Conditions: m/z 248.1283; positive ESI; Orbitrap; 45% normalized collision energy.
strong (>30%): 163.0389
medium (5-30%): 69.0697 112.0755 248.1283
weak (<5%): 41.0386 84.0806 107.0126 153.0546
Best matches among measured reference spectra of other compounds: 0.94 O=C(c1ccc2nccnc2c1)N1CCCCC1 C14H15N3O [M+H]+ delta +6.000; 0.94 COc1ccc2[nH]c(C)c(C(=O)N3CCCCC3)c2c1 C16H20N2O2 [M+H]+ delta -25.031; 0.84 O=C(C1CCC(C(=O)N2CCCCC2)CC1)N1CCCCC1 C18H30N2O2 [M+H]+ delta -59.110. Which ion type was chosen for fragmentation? [M+H]+. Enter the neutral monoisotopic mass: 247.1208. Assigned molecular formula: C14H17NO3. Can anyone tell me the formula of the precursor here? C14H18NO3+. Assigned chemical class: Organoheterocyclic compounds > Piperidines > N-acylpiperidines. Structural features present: amide; benzene ring; piperidine. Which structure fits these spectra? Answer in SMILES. C1CCCN(C(=O)c2ccc3c(c2)OCCO3)C1.
